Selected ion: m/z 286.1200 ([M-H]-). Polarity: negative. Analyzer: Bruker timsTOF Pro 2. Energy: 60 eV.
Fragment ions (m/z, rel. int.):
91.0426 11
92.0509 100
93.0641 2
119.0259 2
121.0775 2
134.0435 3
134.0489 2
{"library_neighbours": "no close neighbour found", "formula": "C15H17N3O3", "smiles": "Cc1nn(C)c(C)c1CC(=O)Nc1ccc(C(=O)O)cc1"}
